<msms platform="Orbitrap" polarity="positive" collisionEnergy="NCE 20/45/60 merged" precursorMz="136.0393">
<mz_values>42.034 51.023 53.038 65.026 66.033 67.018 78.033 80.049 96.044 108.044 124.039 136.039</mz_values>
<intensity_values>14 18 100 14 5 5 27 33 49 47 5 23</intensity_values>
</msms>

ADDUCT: [M+H-H2O]+
CANDIDATE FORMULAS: C7H7NO3 (0.0 ppm), C5H9F2NS (+1.4 ppm)
FORMULA: C7H7NO3
GROUPS: carboxylic acid, pyridine
SMILES: OC(=O)c1cccn(C)c1=O
